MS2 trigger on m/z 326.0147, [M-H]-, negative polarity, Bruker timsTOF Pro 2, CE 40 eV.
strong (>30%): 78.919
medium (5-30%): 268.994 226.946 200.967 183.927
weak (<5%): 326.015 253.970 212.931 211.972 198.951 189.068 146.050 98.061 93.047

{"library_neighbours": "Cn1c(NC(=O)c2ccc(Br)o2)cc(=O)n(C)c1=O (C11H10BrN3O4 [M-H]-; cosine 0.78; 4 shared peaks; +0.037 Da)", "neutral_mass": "327.0219", "formula": "C12H14BrN3O3", "diagnostic_ions": "78.919 = bromide", "groups": "amide; pyridine; aryl bromide", "smiles": "CNC(=O)C1(C(=O)Nc2cc(Br)c(=O)n(C)c2)CC1", "name": "N1-(5-bromo-1-methyl-6-oxo-1,6-dihydropyridin-3-yl)-N'1-methylcyclopropane-1,1-dicarboxamide"}
